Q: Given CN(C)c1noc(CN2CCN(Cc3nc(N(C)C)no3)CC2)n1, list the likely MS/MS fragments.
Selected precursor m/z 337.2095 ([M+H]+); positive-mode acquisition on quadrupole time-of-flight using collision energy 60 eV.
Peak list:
m/z	Relative intensity	label
70.066	6	C4H8N+
72.045	2
80.050	2	C5H6N+
82.066	28	C5H8N+
83.062	54	C4H7N2+
84.081	2	C5H10N+
95.061	4	C5H7N2+
96.069	6	C5H8N2+
97.077	15	C5H9N2+
98.085	50	C5H10N2+
111.092	100	C6H11N2+
126.067	3	C5H8N3O+
Ion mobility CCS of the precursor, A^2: 183.4
